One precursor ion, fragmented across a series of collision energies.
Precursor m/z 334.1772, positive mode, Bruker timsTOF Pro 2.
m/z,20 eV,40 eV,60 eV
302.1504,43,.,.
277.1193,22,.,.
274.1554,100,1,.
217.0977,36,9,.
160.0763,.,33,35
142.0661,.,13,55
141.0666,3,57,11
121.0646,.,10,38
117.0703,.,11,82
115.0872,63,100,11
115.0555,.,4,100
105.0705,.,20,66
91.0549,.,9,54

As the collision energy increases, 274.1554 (C15H20N3O2+) gives way to 115.0555 (C9H7+) as the dominant ion.
ADDUCT: [M+H]+
FORMULA: C17H23N3O4
SMILES: CCN1CN(C(=O)NCC(C)(C(=O)OC)c2ccccc2)CC1=O
